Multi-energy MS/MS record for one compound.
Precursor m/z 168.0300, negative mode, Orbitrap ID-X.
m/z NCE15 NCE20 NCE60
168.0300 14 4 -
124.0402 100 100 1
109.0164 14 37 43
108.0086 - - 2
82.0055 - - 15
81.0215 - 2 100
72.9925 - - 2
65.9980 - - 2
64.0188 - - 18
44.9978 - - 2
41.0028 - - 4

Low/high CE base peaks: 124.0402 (C6H6NO2-) / 81.0215 (C4H3NO-).
{"adduct": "[M-H]-", "formula": "C7H7NO4", "smiles": "COc1cc[nH]c(=O)c1C(=O)O"}
